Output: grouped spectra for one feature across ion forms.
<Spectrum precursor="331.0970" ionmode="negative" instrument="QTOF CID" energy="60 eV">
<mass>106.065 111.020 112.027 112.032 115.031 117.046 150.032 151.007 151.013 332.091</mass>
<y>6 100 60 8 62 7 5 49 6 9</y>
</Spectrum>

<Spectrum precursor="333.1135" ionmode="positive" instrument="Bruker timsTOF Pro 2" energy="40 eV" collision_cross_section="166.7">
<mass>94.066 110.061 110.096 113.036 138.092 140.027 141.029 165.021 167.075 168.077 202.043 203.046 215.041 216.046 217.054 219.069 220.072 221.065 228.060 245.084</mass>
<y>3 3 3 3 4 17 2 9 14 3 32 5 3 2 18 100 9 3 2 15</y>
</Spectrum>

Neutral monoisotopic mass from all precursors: 332.1043 from 331.0970 as [M-H]-; 332.1062 from 333.1135 as [M+H]+.
Q: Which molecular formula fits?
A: C16H17ClN4O2
Q: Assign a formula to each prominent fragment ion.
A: from the [M+H]+ precursor, 245.084 C14H14ClN2+, 219.069 C12H12ClN2+, 217.054 C12H10ClN2+, 202.043 C12H9ClN+, 140.027 C7H7ClN+
Q: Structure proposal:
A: CC1(C2CCN(c3c(Cl)cccc3C#N)CC2)NC(=O)NC1=O
